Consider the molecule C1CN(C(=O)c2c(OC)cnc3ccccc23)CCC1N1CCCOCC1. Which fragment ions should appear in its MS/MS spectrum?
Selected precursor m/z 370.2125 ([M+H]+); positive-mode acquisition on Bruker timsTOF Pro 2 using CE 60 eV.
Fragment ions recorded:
143.038 | 1.00 (C9H5NO+)
186.056 | 0.32 (C11H8NO2+)
115.042 | 0.10 (C8H5N+)
128.050 | 0.05 (C9H6N+)
130.066 | 0.03 (C9H8N+)
Ion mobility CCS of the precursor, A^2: 188.2
